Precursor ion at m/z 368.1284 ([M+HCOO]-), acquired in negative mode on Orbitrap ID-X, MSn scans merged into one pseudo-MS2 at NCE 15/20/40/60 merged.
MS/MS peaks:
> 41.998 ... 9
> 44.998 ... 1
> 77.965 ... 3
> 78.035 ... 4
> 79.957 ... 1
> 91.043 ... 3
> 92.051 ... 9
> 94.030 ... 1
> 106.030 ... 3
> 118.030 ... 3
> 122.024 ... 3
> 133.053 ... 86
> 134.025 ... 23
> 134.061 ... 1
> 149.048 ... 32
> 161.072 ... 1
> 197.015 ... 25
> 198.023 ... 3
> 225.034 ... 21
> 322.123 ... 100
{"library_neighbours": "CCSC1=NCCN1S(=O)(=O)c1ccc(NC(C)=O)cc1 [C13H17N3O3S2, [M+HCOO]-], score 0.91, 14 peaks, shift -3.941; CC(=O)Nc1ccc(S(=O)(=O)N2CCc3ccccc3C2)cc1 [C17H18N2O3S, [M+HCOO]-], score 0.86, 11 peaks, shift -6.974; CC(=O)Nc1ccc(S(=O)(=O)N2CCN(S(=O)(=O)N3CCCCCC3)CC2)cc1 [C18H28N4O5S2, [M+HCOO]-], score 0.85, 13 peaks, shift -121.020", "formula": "C15H21N3O3S", "precursor_ion": "C16H22N3O5S-", "diagnostic_ions": "41.998 = cyanate", "smiles": "CC(=O)Nc1ccc(S(=O)(=O)N2CC(N3CCCC3)C2)cc1"}
